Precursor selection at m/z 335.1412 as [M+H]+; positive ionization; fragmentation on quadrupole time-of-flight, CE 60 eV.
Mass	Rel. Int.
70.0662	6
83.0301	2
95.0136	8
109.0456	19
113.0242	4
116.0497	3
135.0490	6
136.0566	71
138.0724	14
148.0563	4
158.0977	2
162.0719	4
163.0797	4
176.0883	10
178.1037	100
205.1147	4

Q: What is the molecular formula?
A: C17H19FN2O4
Q: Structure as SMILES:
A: Cc1ccc(F)c(N2CCCC(NC(=O)C3(C(=O)O)CC3)C2=O)c1
